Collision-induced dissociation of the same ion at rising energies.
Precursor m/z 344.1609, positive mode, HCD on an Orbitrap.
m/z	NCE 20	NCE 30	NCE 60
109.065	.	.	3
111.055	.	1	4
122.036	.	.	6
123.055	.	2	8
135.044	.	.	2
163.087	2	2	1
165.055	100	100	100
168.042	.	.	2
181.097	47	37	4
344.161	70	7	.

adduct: [M+H]+
fragments: 165.055 C9H9O3+
formula: C18H21N3O4
smiles: COc1ccc(C(=O)N2CC(Cn3nc(C)ccc3=O)C2)c(OC)c1
